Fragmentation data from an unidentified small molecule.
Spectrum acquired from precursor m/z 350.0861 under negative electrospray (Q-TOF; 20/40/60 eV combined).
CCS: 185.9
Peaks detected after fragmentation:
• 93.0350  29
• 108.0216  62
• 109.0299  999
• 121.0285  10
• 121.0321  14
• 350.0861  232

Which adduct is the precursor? [M-H]-. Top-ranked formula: C20H17NO3S. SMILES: c1csc(C(NC(=O)C2COc3ccccc3O2)c2ccccc2)c1.
